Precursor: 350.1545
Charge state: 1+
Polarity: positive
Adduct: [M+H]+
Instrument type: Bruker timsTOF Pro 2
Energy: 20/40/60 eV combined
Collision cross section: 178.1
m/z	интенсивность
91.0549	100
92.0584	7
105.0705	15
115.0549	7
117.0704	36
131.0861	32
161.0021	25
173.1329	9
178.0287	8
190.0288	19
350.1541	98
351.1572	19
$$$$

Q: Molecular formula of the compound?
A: C17H23N3O3S
Q: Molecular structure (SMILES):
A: CCC1(Cc2ccccc2)CCCN1S(=O)(=O)c1c(N)noc1C
